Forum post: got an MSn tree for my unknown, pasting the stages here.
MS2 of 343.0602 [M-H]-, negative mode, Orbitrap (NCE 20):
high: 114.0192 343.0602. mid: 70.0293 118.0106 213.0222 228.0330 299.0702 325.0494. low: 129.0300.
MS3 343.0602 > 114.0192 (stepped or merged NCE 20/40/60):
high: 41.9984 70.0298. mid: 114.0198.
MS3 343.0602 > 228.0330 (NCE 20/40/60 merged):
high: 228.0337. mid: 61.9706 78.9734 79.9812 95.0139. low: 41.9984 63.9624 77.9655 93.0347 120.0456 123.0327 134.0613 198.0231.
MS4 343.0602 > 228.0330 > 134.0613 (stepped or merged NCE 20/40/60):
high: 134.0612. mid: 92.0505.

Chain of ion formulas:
C13H15N2O7S- -(C9H11NO4S)-> C4H4NO3-
C13H15N2O7S- -(C4H5NO3)-> C9H10NO4S-
FORMULA	C13H16N2O7S
SMILES	NC(=O)CC(NS(=O)(=O)c1ccc2c(c1)OCCCO2)C(=O)O
NAME	(2S)-3-carbamoyl-2-(3,4-dihydro-2H-1,5-benzodioxepine-7-sulfonamido)propanoic acid
